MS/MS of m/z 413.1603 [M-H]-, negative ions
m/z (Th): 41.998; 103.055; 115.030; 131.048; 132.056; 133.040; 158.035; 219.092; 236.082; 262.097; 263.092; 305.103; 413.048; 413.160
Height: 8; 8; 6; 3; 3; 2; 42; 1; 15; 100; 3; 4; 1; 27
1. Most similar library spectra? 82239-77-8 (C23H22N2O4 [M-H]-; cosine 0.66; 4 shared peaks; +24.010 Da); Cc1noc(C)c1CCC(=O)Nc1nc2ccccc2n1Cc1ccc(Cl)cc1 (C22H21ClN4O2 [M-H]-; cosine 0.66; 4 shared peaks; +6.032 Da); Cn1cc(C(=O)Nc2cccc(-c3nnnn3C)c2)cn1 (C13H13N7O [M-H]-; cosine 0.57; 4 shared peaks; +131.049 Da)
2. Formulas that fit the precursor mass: C17H19FN10O2 (-0.2 ppm), C15H29F2N4O3PS (+2.3 ppm), C18H35ClO4S2 (+2.5 ppm), C24H22N4O3 (-3.9 ppm), C16H31FN2O5S2 (+4.2 ppm); 72 CHNOPSFCl formulas within 5 ppm
3. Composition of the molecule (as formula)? C24H22N4O3
4. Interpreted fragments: 305.103 C17H13N4O2-, 262.097 C16H12N3O-, 236.082 C14H10N3O-, 158.035 C8H4N3O-, 115.030 C7H3N2-, 103.055 C8H7-, 41.998 CNO-
5. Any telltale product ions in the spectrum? 41.998 = cyanate
6. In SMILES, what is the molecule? CC(NC(=O)OCc1ccccc1)c1ccc(C(=O)Nc2ccnc3[nH]ccc23)cc1
7. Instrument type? Orbitrap ID-X, MSn scans merged into one pseudo-MS2
8. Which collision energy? merged NCE 20/40/45/60
